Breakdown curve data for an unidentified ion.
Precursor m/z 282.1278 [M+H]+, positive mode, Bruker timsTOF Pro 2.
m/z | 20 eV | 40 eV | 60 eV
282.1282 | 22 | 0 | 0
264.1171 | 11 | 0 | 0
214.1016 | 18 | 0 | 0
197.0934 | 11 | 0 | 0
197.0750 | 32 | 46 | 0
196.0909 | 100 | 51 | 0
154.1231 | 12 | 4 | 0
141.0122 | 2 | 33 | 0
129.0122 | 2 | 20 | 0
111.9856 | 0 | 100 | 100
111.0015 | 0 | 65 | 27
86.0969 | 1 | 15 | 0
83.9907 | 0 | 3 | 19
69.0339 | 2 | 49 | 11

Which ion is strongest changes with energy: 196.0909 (C9H14N3S+) at the low end, 111.9856 (C4H2NOS+) at the high end.
1. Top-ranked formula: C13H19N3O2S
2. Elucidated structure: CC(C)C(CNC(=O)C1CC1)NC(=O)c1cscn1
3. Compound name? N-[1-(cyclopropylformamido)-3-methylbutan-2-yl]-1,3-thiazole-4-carboxamide
